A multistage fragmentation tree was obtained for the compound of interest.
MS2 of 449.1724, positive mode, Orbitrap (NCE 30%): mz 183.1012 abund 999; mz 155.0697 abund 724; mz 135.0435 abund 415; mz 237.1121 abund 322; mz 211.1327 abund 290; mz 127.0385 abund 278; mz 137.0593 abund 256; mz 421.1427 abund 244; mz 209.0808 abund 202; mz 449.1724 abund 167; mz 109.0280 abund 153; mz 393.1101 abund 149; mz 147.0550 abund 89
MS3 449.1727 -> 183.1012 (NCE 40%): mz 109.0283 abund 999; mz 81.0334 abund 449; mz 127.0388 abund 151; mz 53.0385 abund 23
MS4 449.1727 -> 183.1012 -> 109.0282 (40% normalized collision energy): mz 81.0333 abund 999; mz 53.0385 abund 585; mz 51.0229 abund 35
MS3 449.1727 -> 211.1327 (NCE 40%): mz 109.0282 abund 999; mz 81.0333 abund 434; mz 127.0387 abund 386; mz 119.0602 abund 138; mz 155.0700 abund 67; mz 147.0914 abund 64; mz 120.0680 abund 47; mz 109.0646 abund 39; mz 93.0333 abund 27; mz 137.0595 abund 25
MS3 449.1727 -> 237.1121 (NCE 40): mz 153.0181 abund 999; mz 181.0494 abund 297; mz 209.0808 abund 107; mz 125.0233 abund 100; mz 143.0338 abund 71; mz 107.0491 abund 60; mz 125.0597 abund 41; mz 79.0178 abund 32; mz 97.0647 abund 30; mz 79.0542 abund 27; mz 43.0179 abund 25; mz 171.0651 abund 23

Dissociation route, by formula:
C22H29N2O6S+ -(C12H14N2O3S)-> C10H15O3+
C22H29N2O6S+ -(C10H10N2O3S)-> C12H19O3+
C22H29N2O6S+ -(C9H12N2O2S)-> C13H17O4+
Name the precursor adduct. [M+H]+. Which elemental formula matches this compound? C22H28N2O6S. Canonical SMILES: CCOc1cc(C(=O)Nc2ccc(N3CCCS3(=O)=O)cc2)cc(OCC)c1OCC.
